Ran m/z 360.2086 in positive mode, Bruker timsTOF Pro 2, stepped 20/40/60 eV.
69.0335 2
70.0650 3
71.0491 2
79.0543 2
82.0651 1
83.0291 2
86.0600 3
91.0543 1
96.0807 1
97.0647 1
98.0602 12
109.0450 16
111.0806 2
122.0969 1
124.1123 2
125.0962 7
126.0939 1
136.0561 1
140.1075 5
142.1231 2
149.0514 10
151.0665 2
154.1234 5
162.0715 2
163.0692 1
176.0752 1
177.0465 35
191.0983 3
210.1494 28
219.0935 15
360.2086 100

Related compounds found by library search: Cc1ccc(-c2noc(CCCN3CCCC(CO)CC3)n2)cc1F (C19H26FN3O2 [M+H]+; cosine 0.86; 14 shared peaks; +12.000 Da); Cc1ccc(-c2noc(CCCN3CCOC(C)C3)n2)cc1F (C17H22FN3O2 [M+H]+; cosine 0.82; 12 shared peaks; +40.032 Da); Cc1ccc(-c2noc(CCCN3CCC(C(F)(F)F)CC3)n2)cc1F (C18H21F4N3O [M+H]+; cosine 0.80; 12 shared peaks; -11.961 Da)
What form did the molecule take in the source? [M+H]+
Which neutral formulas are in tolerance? C20H26FN3O2 (+1.2 ppm), C20H29N3OS (-5.0 ppm), C16H32ClF2NO3 (-7.1 ppm), C18H25F4N3 (+8.0 ppm); 40 CHNOPSFCl formulas within 10 ppm
What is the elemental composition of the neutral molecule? C20H26FN3O2
Telltale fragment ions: 109.0450 = fluorobenzyl
What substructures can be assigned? alcohol, tertiary amine, benzene ring, piperidine, aryl fluoride
Structure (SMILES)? C(CCc1nc(-c2ccc(C)c(F)c2)no1)N1CCC(C2(O)CC2)CC1
